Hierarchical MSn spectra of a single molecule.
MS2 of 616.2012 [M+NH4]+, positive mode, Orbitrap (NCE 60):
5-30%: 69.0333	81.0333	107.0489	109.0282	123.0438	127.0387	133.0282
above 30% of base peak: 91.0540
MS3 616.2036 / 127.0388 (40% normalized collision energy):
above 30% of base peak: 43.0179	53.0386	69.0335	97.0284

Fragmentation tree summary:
C30H34NO13+, minus C24H27NO10 gives C6H7O3+
1. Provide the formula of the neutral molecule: C30H30O13
2. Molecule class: Lipids and lipid-like molecules > Saccharolipids
3. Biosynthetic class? Shikimates and Phenylpropanoids; Phenylethanoids (C6-C2)
4. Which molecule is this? Jacaglabroside b
5. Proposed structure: O=C1C=CC(O)(CC(=O)OCC2OC(OC(=O)CC3(O)C=CC(=O)C=C3)C(OC(=O)Cc3ccccc3)C(O)C2O)C=C1
